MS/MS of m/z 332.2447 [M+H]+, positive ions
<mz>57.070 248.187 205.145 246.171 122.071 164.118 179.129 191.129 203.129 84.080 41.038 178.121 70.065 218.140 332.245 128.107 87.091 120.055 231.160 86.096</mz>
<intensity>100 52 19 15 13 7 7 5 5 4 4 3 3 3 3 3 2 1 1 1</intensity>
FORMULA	C18H29N5O
DIAGNOSTIC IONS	84.080 = tetrahydropyridinium (piperidine type), 57.070 = butyl cation
NAME	2,2-DIMETHYL-1-{4-[6-(PIPERIDIN-1-YL)PYRIDAZIN-3-YL]PIPERAZIN-1-YL}PROPAN-1-ONE
SMILES	CC(C)(C)C(=O)N1CCN(c2ccc(N3CCCCC3)nn2)CC1
INSTRUMENT	Orbitrap ID-X
COLLISION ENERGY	NCE 60
